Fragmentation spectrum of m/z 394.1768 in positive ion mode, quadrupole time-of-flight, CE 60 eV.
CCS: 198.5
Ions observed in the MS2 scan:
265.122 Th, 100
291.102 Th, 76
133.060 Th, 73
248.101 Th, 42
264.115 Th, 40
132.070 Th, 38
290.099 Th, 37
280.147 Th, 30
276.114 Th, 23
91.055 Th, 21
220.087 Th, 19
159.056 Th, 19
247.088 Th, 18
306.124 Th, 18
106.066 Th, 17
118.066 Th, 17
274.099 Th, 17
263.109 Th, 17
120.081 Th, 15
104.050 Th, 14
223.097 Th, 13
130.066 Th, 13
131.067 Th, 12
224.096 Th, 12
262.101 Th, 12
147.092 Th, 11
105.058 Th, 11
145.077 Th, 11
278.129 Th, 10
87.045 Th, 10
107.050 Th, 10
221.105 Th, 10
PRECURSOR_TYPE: [M+H]+. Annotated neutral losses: C4H8O2 (C4H8O2) to 306.124. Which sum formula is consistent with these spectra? C22H23N3O4. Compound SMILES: COc1ccccc1-c1cc(NC(=O)C2COCCO2)n(-c2ccc(C)cc2)n1.
